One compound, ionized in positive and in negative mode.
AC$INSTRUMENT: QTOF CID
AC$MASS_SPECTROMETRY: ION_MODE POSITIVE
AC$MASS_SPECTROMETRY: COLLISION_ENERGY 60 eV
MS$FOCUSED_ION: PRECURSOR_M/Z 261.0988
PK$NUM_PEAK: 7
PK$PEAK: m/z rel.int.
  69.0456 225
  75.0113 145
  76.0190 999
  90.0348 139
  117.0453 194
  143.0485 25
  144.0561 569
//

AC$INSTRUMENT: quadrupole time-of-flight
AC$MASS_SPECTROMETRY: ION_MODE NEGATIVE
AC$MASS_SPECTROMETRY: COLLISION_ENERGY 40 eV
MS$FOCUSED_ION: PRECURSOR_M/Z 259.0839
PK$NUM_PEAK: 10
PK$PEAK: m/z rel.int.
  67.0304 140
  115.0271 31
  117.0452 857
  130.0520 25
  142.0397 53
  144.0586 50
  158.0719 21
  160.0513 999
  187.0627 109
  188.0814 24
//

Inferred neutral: 260.0915 from 261.0988 as [M+H]+, 260.0912 from 259.0839 as [M-H]-
- Based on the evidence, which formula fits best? C12H12N4O3
- Can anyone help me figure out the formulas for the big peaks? from the [M-H]- precursor, 187.0627 C9H7N4O-, 144.0586 C8H6N3-, 142.0397 C8H4N3-, 117.0452 C7H5N2-, 67.0304 C3H3N2-
- Best-matching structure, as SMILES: O=C(O)CCNC(=O)c1cc(-n2cccn2)ccn1
